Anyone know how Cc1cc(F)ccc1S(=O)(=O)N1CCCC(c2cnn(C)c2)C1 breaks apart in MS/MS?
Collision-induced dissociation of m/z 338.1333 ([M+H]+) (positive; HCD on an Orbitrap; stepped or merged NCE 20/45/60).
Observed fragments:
70.0648	41	C4H8N+
83.0600	35	C4H7N2+
94.0648	23	C6H8N+
95.0600	257	C5H7N2+
109.0445	333	C7H6F+
109.0757	89	C6H9N2+
121.0758	44	C7H9N2+
122.0836	39	C7H10N2+
125.0394	58
127.0551	34
133.0758	59	C8H9N2+
137.0507	114
137.1071	51	C8H13N2+
147.0915	24	C9H11N2+
148.0993	56	C9H12N2+
149.1070	210	C9H13N2+
173.0067	267	C7H6FO2S+
202.0332	34	C8H9FNO2S+
338.1332	999	C16H21FN3O2S+
